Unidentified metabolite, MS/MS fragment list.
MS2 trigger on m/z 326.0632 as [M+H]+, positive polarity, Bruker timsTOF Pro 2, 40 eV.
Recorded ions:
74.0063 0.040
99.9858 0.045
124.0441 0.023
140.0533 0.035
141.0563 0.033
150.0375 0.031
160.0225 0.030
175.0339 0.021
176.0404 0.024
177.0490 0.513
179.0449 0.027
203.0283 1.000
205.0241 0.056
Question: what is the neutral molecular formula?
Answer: C13H15N3O3S2
Question: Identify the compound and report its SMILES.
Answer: CS(=O)(=O)CCNC(=O)Nc1cc(-c2ccccc2)ns1
